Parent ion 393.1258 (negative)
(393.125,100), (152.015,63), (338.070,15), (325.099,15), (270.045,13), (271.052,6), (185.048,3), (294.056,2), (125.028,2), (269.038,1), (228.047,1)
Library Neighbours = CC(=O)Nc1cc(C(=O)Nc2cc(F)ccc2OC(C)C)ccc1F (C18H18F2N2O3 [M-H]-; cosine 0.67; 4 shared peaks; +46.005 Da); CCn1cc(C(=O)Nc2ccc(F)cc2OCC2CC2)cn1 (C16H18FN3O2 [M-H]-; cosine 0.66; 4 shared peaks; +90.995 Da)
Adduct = [M-H]-
Candidate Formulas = C22H19FN2O4 (+0.5 ppm), C22H19F5O (-6.4 ppm), C14H26ClF3N2O3S (+6.6 ppm), C21H27ClO3S (-9.8 ppm); 155 CHNOPSFCl formulas within 10 ppm
Formula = C22H19FN2O4
Precursor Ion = C22H18FN2O4-
Fragments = 338.070 C18H11FN2O4-; 325.099 C18H14FN2O3-; 271.052 C14H8FN2O3-; 270.045 C14H7FN2O3-; 152.015 C7H3FNO2-
Smiles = O=C(Nc1cc(F)ccc1OCC1CC1)c1cccc(NC(=O)c2ccco2)c1
Instrument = Bruker timsTOF Pro 2
Collision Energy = 20/40/60 eV combined
Ccs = 215.6
